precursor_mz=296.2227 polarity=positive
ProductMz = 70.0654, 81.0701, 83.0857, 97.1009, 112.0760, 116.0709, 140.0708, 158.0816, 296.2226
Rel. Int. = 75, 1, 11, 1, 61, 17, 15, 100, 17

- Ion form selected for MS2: [M+H]+
- Neutral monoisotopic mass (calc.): 295.2147
- State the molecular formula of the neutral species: C17H29NO3
- Which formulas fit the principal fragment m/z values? 158.0816 C7H12NO3+, 140.0708 C7H10NO2+, 116.0709 C5H10NO2+, 112.0760 C6H10NO+, 70.0654 C4H8N+
- Translate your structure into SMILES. CC(=O)N1CCCC1C(=O)OC1CCC(C(C)(C)C)CC1
- Which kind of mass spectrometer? Bruker timsTOF Pro 2
- CE: stepped 20/40/60 eV
- Collision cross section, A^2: 183.0
